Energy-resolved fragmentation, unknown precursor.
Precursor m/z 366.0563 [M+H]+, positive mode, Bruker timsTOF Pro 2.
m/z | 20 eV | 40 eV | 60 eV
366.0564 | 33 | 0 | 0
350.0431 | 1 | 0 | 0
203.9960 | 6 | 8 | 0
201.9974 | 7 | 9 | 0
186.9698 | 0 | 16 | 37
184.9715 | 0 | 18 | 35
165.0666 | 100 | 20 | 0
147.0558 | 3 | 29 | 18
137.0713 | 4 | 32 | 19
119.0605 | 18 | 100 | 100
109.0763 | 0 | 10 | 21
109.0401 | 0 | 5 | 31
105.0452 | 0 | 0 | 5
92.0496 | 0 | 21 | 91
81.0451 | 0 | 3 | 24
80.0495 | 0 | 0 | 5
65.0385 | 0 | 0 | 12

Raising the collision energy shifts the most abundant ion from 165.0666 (C8H9N2O2+) to 119.0605 (C7H7N2+).
Q: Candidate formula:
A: C14H16BrN5O2
Q: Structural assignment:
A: CC(NC(=O)c1c[nH]nc1C1CCOC1)c1ncc(Br)cn1
